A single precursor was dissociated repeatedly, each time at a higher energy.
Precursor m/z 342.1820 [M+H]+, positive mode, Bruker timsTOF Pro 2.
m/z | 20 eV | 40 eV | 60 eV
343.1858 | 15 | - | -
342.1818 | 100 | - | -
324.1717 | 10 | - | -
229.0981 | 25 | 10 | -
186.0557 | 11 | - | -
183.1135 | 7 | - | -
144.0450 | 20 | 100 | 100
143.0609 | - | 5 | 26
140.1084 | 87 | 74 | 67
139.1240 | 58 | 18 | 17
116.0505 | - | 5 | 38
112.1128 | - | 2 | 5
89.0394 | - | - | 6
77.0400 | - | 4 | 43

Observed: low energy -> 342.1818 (C19H24N3O3+) base peak; high energy -> 144.0450 (C9H6NO+) base peak.
Empirical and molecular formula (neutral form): C19H23N3O3. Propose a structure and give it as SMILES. Cc1onc(-c2ccccc2)c1C(=O)NCCN1CCCCCC1=O. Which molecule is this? 5-methyl-N-[2-(2-oxoazepan-1-yl)ethyl]-3-phenyl-1,2-oxazole-4-carboxamide.
